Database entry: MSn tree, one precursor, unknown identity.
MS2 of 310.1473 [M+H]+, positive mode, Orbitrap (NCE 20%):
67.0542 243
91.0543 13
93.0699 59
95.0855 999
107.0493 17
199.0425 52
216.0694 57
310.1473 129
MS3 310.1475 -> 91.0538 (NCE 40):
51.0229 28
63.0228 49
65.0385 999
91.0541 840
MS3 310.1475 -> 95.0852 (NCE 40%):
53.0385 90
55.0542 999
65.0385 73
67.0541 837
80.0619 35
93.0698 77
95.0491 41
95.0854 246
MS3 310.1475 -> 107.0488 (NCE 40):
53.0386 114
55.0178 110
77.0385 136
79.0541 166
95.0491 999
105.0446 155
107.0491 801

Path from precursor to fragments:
C16H24NO3S+ -(C9H17NO3S)-> C7H7+
C16H24NO3S+ -(C9H13NO3S)-> C7H11+
Which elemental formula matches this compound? C16H23NO3S
Please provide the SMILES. O=S(=O)(CCO)c1ccc(CNC2CCC23CCC3)cc1
